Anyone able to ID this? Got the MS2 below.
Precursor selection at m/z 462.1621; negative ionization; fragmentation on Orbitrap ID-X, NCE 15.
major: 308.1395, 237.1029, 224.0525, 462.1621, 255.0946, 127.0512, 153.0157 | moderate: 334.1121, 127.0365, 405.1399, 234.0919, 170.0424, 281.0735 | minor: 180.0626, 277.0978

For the [M-H]- case the neutral comes to 462.1621 + 1.0073 = 463.1694 Da.
Elemental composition C26H23F2N3O3 (-3.0 ppm, RDBE 16), picked from 117 formulas within 5 ppm.
Major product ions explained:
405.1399 C24H19F2N2O2-, loss of C2H3NO
308.1395 C18H18N3O2-, loss of C8H4F2O
255.0946 C12H13F2N2O2-, loss of C14H9NO
237.1029 C15H13N2O-, loss of C11H9F2NO2
234.0919 C16H12NO-, loss of C10H10F2N2O2
224.0525 C11H8F2NO2-, loss of C15H14N2O
153.0157 C8H3F2O-, loss of C18H19N3O2
127.0512 C5H7N2O2-, loss of C21H15F2NO
127.0365 C7H5F2-, loss of C19H17N3O3
Compound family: Amino acids, peptides, and analogues
All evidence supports C26H23F2N3O3 with the connectivity CC(NC(=O)Cc1cc(F)cc(F)c1)C(=O)NC1C(=O)N(C)c2ccccc2-c2ccccc21.
